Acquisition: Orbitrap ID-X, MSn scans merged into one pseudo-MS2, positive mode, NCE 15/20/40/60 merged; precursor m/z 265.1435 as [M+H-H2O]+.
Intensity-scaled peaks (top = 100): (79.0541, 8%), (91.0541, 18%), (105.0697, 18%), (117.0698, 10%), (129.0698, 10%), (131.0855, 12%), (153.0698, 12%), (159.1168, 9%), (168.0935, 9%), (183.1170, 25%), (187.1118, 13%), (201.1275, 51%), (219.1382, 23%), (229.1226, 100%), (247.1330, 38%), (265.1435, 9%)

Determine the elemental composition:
C15H22O5
Peak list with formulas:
247.1330 C15H19O3+, 229.1226 C15H17O2+, 201.1275 C14H17O+
Deduced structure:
C=C1C(=O)OC2C1CCC(C)C(CCC(=O)O)C2(C)O
